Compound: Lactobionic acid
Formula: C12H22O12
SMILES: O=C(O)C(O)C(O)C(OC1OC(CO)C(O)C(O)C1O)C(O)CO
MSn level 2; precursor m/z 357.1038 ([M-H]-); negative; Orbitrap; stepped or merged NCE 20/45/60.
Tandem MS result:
57.0341 / 3%, 59.0134 / 25%, 71.0134 / 9%, 75.0083 / 22%, 85.0291 / 5%, 89.0239 / 8%, 99.0083 / 2%, 101.0240 / 5%, 113.0241 / 2%, 129.0188 / 7%, 159.0292 / 3%, 357.1020 / 100%.
